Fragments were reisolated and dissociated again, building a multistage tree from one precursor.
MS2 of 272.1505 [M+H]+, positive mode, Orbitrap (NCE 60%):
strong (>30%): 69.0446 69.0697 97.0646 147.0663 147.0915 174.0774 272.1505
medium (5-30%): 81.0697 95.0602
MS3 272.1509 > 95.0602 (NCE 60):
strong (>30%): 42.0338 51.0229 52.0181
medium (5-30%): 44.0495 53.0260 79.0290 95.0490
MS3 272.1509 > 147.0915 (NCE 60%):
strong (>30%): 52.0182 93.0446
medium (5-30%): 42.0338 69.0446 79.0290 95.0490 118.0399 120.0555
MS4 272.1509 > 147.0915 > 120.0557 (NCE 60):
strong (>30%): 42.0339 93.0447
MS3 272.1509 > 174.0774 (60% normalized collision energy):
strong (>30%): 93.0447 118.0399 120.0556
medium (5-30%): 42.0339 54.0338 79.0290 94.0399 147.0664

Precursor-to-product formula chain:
C14H18N5O+ -(C6H10O)-> C8H8N5+
- Molecular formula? C14H17N5O
- Suggested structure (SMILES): c1cn(-c2cc(N3CCC4(CCOC4)C3)ncn2)cn1
